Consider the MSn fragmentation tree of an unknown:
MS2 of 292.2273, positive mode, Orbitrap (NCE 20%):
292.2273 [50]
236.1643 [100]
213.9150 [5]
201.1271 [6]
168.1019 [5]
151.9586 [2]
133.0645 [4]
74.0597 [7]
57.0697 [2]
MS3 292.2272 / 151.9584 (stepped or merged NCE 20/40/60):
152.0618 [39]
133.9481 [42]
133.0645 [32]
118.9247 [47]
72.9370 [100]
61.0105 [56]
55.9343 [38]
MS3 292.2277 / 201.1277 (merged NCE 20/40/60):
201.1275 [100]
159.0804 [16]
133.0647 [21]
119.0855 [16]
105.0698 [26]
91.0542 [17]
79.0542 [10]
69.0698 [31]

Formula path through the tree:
C18H30NO2+, minus C4H13NO gives C14H17O+
ADDUCT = [M+H]+
FORMULA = C18H29NO2
NAME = penbutolol
SMILES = C(NC(C)(C)C)C(O)COc1ccccc1C1CCCC1
